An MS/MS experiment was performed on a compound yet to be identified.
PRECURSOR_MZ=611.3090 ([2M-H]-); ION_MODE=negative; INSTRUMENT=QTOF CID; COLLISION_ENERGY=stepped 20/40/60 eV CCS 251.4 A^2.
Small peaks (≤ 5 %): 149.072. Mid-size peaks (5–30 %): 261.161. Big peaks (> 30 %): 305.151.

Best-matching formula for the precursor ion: C32H43N4O8-
What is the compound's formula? C16H22N2O4
What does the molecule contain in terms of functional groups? carboxylic acid; urea; benzene ring
Structure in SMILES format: CCC1CC(NC(=O)NCc2ccc(C(=O)O)cc2)CCO1
